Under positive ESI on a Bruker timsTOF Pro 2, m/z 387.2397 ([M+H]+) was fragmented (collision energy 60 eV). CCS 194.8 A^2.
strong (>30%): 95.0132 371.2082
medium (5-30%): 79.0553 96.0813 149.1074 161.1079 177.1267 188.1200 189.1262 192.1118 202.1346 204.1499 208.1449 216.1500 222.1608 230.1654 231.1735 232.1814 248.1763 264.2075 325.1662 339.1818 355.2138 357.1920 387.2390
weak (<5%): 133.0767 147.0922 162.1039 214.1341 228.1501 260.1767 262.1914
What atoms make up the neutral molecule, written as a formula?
C21H30N4O3
Deduced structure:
COCc1cc(N2CCCC(CNC(=O)c3ccco3)C2)nc(C(C)(C)C)n1
